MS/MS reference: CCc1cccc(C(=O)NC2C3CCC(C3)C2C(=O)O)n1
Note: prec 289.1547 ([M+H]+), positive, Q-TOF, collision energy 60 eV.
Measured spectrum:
65.0389:36[C5H5+] 67.0546:5[C5H7+] 73.0289:6[C3H5O2+] 77.0389:88[C6H5+] 79.0544:96[C6H7+] 91.0548:23[C7H7+] 93.0341:100[C6H5O+] 93.0707:7[C7H9+] 106.0658:57[C7H8N+] 118.0533:8[C7H6N2+] 121.0655:20[C8H9O+] 133.0764:7[C8H9N2+]
